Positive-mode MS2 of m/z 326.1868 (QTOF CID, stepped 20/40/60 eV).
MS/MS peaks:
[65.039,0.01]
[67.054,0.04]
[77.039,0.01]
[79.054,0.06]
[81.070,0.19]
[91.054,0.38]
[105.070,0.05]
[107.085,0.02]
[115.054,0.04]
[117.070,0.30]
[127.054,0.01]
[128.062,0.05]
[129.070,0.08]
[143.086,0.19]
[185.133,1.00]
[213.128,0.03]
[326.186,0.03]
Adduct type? [M+H]+. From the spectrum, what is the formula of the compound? C19H23N3O2. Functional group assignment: amide, benzene ring. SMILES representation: CC(NC(=O)C1(Cc2ccccc2)CC2CCC1C2)c1ncon1. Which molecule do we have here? 2-benzyl-N-[1-(1,2,4-oxadiazol-3-yl)ethyl]bicyclo[2.2.1]heptane-2-carboxamide.
